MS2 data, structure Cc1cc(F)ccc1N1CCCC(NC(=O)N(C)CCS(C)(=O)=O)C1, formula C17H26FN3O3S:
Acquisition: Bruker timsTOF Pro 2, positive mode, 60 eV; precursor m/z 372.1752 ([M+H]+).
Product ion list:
+++ (> 30 %) at m/z 109.0454 [C7H6F+]	136.0562 [C8H7FN+]	164.0872 [C10H11FN+]	192.1187 [C12H15FN+].
++ (5–30 %) at m/z 78.9857 [CH3O2S+]	107.0166 [C3H7O2S+]	124.0564 [C7H7FN+]	135.0484	138.0719 [C8H9FN+]	148.0564 [C9H7FN+]	149.0636	150.0714 [C9H9FN+]	153.1026 [C8H13N2O+]	162.0717 [C10H9FN+]	176.0877 [C11H11FN+]	177.0950	190.1031 [C12H13FN+].
+ (≤ 5 %) at m/z 95.0168 [C2H7O2S+]	123.0612 [C8H8F+]	125.0664.
